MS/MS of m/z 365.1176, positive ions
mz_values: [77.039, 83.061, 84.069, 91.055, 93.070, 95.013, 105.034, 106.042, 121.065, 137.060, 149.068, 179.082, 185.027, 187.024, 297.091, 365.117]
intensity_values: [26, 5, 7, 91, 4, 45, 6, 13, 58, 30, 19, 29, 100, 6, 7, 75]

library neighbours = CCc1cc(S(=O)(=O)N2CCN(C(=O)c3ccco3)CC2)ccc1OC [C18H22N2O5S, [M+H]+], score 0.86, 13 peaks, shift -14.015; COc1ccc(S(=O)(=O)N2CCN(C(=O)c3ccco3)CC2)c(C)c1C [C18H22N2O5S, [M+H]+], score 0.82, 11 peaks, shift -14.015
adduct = [M+H]+
formula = C17H20N2O5S
precursor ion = C17H21N2O5S+
fragments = 185.027 C8H9O3S+, 121.065 C8H9O+, 91.055 C7H7+
smiles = c1cc(S(=O)(=O)N2CCN(C(=O)c3ccco3)CC2)cc(C)c1OC
instrument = Bruker timsTOF Pro 2
collision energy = stepped 20/40/60 eV
ccs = 184.9
